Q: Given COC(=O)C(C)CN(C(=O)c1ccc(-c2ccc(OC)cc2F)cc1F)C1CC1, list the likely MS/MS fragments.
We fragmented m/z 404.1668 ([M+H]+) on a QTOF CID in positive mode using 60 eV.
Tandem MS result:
strong (>30%): 176.044 [C11H6F2+] 204.039 [C12H6F2O+] 247.057 [C14H9F2O2+]
medium (5-30%): 175.035 [C11H5F2+] 188.044 [C12H6F2+] 219.062 [C13H9F2O+] 232.033 [C13H6F2O2+]
weak (<5%): 156.037 170.053 [C12H7F+] 171.060 [C12H8F+] 184.032 [C12H5FO+] 218.054 [C13H8F2O+]
Collision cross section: 196.6
